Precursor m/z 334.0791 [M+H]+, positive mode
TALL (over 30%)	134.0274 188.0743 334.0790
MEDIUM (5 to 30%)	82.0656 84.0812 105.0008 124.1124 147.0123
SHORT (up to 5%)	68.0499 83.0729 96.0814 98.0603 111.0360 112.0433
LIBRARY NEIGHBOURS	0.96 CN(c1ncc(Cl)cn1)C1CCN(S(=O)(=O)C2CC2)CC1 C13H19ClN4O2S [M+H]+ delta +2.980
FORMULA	C13H17ClFN3O2S
FRAGMENTS	188.0743 C8H14NO2S+, 134.0274 C4H8NO2S+, 105.0008 C3H5O2S+
DIAGNOSTIC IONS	84.0812 = tetrahydropyridinium (piperidine type)
SMILES	O=S(=O)(C1CC1)N1CCC(Nc2ncc(Cl)cc2F)CC1
NAME	5-chloro-N-[1-(cyclopropanesulfonyl)piperidin-4-yl]-3-fluoropyridin-2-amine
INSTRUMENT	Bruker timsTOF Pro 2
COLLISION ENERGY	20/40/60 eV combined
CCS	169.3
